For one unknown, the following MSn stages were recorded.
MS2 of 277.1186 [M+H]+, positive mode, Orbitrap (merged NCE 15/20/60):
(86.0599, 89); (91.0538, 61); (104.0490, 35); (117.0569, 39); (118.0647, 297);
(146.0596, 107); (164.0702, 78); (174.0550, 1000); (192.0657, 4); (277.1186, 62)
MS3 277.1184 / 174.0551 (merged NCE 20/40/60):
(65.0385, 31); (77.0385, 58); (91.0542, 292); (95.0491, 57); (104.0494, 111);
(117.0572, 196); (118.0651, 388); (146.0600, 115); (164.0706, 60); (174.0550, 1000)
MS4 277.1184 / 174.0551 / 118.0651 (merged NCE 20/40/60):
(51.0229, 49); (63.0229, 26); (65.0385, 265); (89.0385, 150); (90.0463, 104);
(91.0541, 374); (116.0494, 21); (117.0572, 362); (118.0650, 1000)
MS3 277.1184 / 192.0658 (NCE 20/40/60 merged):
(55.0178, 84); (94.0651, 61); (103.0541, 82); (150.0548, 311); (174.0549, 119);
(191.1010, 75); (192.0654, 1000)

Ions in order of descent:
C14H17N2O4+, minus C4H9NO2 gives C10H8NO2+, minus C2O2 gives C8H8N+
Write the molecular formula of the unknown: C14H16N2O4. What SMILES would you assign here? N1C(=O)CCc2cc(C(=O)NCCCC(=O)O)ccc21.
